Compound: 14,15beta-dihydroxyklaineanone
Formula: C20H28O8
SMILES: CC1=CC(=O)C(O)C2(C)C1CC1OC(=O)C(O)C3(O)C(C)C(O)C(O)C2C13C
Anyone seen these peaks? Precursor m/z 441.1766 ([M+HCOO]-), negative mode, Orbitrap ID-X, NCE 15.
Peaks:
strong (>30%): 395.169
medium (5-30%): 44.998 [CHO2-] 377.158
